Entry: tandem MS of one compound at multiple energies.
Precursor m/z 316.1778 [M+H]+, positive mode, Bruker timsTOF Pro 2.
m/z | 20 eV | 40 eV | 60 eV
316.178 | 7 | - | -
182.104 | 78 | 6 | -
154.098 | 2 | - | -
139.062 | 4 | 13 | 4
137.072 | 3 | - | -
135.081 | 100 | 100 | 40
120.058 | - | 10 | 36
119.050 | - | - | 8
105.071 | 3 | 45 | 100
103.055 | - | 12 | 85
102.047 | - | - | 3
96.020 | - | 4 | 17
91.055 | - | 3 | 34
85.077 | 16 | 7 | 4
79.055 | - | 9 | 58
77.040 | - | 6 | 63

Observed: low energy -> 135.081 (C9H11O+) base peak; high energy -> 105.071 (C8H9+) base peak.
Formula	C16H21N5O2
Smiles	COc1cccc(C(C)N2CCN(C(=O)c3c[nH]nn3)CC2)c1
